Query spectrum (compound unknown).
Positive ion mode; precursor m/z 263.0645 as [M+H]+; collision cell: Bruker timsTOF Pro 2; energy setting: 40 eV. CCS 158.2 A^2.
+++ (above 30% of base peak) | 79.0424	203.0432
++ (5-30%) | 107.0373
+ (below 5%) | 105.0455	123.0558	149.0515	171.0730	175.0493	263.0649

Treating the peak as [M+H]+ leaves a neutral of 263.0645 - 1.0073 = 262.0572 Da.
Formula: C10H9F3N2O3, +2.7 ppm, RDBE 6 (one of 32 candidates at 10 ppm).
Explained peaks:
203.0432 C8H6F3N2O+, loss of acetic acid (C2H4O2)
123.0558 C6H7N2O+, loss of C4H3F3O2
Fragment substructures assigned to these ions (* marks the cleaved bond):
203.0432 *C(NC(=O)c1ccncc1)C(F)(F)F
123.0558 *NC(=O)c1ccncc1
Candidate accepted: O=C(O)CC(NC(=O)c1ccncc1)C(F)(F)F, C10H9F3N2O3.
